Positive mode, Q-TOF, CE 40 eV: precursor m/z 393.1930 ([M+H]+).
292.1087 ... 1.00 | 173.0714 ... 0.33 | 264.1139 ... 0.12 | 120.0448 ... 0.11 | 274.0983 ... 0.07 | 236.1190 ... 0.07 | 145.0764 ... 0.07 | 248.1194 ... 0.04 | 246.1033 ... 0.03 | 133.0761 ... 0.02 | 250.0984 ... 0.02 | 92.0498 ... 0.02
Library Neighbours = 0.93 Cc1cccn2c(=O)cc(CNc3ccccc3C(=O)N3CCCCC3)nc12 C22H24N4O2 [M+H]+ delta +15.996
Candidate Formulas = C13H26FN8O3P (+2.0 ppm), C22H24N4O3 (+2.3 ppm), C16H31F3O5S (+3.3 ppm), C11H26F2N6O7 (+6.7 ppm); 91 CHNOPSFCl formulas within 10 ppm
Formula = C22H24N4O3
Rdbe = 13
Smiles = Cc1ccc2nc(CNc3ccccc3C(=O)NCC3CCCO3)cc(=O)n2c1
